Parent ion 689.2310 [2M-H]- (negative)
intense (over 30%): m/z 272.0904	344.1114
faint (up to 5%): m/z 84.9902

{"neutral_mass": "345.1188", "formula": "C16H18F3NO4", "precursor_ion": "C32H35F6N2O8-", "fragments": "344.1114 C16H17F3NO4-, 272.0904 C13H13F3NO2-", "rdbe": "7", "groups": "carboxylic acid; amide; benzene ring; trifluoromethyl", "smiles": "CCN(CCC(=O)O)C(=O)C1CC1c1ccccc1OC(F)(F)F", "instrument": "Bruker timsTOF Pro 2", "collision_energy": "40 eV", "ccs": "249.6"}
